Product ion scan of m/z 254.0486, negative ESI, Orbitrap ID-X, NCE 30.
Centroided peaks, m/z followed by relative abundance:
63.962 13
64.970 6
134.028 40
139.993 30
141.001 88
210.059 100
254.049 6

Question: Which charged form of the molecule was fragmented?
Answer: [M-H]-
Question: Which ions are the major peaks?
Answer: 210.059 C10H12NO2S-, 141.001 C6H5O2S-, 139.993 C6H4O2S-, 134.028 C4H8NO2S-, 64.970 HO2S-, 63.962 O2S-
Question: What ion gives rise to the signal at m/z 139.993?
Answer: C6H4O2S-
Question: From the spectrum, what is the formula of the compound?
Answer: C11H13NO4S
Question: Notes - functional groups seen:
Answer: carboxylic acid, sulfonamide, benzene ring, pyrrolidine
Question: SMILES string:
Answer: O=C(O)c1ccc(S(=O)(=O)N2CCCC2)cc1
